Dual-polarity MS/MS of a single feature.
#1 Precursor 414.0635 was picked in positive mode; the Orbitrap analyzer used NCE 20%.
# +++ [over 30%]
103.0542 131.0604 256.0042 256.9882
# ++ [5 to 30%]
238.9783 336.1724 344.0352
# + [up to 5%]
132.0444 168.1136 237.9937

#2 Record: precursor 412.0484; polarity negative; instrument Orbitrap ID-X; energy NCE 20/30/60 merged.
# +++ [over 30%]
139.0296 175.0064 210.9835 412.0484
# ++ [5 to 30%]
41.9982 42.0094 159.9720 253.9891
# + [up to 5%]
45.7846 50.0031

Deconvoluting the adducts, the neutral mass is 413.0562 from 414.0635 as [M+H]+; 413.0557 from 412.0484 as [M-H]-.
formula	C18H13Cl2N7O
fragments	from the [M+H]+ precursor, 344.0352 C17H12Cl2N3O+; 256.0042 C10H8Cl2N3O+; 238.9783 C10H5Cl2N2O+; 237.9937 C10H6Cl2N3+
name	rel-1-(2,4-dichlorophenyl)-N-[(R)-phenyl(1H-1,2,3,4-tetrazol-5-yl)methyl]-1H-pyrazole-3-carboxamide
smiles	O=C(NC(c1ccccc1)c1nn[nH]n1)c1ccn(-c2ccc(Cl)cc2Cl)n1
